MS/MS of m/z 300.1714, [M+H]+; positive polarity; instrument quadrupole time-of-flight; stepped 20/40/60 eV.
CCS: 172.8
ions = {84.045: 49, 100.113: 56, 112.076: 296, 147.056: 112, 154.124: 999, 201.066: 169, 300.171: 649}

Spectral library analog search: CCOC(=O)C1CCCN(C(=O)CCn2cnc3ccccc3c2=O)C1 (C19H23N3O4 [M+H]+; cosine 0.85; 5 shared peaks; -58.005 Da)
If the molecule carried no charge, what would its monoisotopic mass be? 299.1634
Possible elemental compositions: C12H24F3N3S (-0.6 ppm), C11H27Cl2N5 (-0.8 ppm), C17H21N3O2 (+2.5 ppm), C12H21F4N3O (+6.8 ppm); 22 CHNOPSFCl formulas within 10 ppm
From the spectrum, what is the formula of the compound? C17H21N3O2
Main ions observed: 201.066 C11H9N2O2+; 154.124 C9H16NO+; 147.056 C8H7N2O+; 112.076 C6H10NO+; 100.113 C6H14N+; 84.045 C4H6NO+
Degrees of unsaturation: 9
Putative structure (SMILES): CC(C)N(C(=O)CCn1cnc2ccccc2c1=O)C1CC1
